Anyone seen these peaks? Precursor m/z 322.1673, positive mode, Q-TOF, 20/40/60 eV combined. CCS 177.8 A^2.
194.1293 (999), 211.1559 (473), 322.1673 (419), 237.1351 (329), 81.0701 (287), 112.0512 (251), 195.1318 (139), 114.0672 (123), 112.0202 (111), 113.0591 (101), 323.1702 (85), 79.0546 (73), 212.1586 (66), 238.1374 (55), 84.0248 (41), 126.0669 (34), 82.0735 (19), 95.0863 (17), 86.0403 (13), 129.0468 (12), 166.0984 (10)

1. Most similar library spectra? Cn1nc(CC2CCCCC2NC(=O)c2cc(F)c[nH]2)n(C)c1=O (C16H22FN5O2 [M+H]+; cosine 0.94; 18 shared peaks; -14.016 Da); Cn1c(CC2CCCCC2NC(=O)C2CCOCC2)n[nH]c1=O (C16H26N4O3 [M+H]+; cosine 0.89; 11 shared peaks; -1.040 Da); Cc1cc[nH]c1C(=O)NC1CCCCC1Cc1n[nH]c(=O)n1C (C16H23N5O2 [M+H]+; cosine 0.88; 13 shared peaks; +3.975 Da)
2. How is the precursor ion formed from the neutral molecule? [M+H]+
3. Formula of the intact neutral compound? C15H20FN5O2
4. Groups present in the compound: amide; aryl fluoride
5. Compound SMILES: C1CCCC(Cc2n[nH]c(=O)n2C)C1NC(=O)c1cc(F)c[nH]1
